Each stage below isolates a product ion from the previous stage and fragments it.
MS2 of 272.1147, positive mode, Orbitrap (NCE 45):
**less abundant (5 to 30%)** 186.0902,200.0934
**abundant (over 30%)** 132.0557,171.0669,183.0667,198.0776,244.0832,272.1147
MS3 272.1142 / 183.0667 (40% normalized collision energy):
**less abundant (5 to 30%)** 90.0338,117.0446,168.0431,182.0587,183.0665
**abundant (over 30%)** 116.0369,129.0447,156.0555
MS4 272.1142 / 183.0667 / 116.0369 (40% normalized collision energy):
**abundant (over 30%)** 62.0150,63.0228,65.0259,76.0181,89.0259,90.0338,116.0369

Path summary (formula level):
C13H14N5O2+, minus C3H7NO2 gives C10H7N4+
How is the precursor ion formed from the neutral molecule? [M+H]+. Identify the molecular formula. C13H13N5O2. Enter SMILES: CCn1ncc(-c2ccnc3cc(C(=O)O)nn23)c1C.
